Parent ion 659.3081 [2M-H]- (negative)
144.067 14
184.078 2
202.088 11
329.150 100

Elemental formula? C18H22N2O4. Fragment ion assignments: 329.150 C18H21N2O4-; 144.067 C6H10NO3-. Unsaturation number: 9. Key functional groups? carboxylic acid, amide, benzene ring, indole, morpholine. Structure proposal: C1(CC(=O)O)CN(C(=O)Cc2cn(CC)c3ccccc23)CCO1. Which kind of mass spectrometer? Bruker timsTOF Pro 2. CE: 40 eV. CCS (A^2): 253.2.
